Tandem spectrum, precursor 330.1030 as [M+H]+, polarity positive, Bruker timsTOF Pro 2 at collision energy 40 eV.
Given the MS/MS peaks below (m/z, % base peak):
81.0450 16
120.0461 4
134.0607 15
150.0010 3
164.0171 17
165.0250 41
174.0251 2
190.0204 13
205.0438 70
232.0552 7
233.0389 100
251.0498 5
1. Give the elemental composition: C15H15N5O2S
2. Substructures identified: amide; methoxy; aniline nitrogen; benzene ring; imidazole; thiazole
3. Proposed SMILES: COc1ccc(Nc2nc(C(=O)NCc3ncc[nH]3)cs2)cc1
